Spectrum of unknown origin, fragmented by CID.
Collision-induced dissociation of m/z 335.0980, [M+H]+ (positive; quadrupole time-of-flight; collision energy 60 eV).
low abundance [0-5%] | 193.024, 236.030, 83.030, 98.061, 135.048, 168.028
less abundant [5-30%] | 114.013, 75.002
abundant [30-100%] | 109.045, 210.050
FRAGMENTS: 236.030 C10H7FN3OS+, 210.050 C9H9FN3S+, 193.024 C9H6FN2S+, 109.045 C7H6F+, 98.061 C5H8NO+
FORMULA: C15H15FN4O2S
SMILES: O=C1CCC(C(=O)Nc2nnc(Cc3ccc(F)cc3)s2)CN1
